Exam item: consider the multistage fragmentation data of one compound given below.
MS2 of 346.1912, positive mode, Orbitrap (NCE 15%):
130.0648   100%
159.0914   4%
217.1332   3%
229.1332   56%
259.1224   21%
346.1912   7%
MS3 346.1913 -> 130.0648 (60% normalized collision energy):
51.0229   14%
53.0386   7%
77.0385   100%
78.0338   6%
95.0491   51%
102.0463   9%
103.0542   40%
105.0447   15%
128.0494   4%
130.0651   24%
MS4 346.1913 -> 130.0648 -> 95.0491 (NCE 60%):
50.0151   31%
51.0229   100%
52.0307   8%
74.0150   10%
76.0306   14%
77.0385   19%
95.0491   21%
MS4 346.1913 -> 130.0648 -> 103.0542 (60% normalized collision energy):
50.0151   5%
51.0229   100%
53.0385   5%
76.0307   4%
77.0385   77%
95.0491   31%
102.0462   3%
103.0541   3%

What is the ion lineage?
C22H24N3O+ -(C13H16N2O)-> C9H8N+ -(CHN)-> C8H7+
Which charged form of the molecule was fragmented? [M+H]+. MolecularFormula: C22H23N3O. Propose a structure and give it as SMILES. CCCC(=O)N(Cc1cccc2[nH]ccc12)Cc1cccc2[nH]ccc12.
